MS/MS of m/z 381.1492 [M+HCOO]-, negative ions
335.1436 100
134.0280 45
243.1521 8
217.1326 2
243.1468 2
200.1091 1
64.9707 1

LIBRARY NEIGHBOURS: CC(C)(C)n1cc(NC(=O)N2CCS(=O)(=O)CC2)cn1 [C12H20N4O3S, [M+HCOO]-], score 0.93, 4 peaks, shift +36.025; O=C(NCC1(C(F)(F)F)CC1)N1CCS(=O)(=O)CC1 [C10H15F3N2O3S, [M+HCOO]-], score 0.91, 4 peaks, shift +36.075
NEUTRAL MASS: 336.1508
CANDIDATE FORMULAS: C17H24N2O3S (+0.7 ppm), C15H26F2N2S2 (+1.3 ppm), C15H29O4PS (-4.2 ppm), C22H21FO2 (-4.6 ppm), C9H23ClF2N6O3 (+6.5 ppm); 50 CHNOPSFCl formulas within 10 ppm
FORMULA: C17H24N2O3S
NEUTRAL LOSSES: CH2O2 (formic acid from the adduct) to 335.1436
RDBE: 7
NAME: 1,1-dioxo-N-[1-(5,6,7,8-tetrahydronaphthalen-2-yl)ethyl]-1lambda6-thiomorpholine-4-carboxamide
SMILES: CC(NC(=O)N1CCS(=O)(=O)CC1)c1ccc2c(c1)CCCC2
INSTRUMENT: Bruker timsTOF Pro 2
COLLISION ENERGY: 20 eV
CCS: 192.2
